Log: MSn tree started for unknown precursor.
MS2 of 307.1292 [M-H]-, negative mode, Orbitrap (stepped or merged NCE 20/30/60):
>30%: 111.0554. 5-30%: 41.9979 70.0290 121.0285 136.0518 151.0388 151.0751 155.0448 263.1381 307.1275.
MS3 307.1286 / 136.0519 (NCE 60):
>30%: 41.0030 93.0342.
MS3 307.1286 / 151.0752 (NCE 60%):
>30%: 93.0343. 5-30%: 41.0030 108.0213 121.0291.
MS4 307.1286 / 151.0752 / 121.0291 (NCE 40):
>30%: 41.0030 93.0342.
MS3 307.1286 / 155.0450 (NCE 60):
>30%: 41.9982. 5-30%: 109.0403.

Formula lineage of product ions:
C15H19N2O5-, minus C7H11N2O3 gives C8H8O2-
C15H19N2O5-, minus C9H12O2 gives C6H7N2O3-
Provide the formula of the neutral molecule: C15H20N2O5
Which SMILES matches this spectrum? COc1cc(CN2CCNC(=O)C2CC(=O)O)cc(OC)c1
